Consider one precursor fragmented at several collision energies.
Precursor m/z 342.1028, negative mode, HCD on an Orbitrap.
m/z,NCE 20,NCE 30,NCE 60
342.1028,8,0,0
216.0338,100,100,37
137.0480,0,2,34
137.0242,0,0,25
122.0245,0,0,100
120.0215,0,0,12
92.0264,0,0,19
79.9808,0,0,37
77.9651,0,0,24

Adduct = [M-H]-
Fragments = 216.0338 C8H10NO4S-; 120.0215 C7H4O2-; 92.0264 C6H4O-; 79.9808 H2NO2S-; 77.9651 NO2S-
Formula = C15H21NO6S
Smiles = COc1ccc(OC)c(S(=O)(=O)NC2(CC(=O)O)CCCC2)c1
